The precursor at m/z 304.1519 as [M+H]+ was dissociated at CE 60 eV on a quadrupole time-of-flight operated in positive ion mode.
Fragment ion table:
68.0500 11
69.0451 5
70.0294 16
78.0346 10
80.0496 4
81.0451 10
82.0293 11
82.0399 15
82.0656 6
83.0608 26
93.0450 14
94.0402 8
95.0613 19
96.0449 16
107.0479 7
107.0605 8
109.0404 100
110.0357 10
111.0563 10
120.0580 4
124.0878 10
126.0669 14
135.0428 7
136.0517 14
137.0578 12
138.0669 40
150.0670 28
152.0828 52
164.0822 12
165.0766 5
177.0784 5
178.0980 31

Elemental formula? C13H17N7O2. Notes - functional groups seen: amide; methoxy; piperazine; pyrimidine. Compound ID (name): 1-[4-(4-methoxypyrimidin-2-yl)piperazin-1-yl]-2-(1H-1,2,4-triazol-1-yl)ethan-1-one. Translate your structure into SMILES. COc1ccnc(N2CCN(C(=O)Cn3cncn3)CC2)n1.
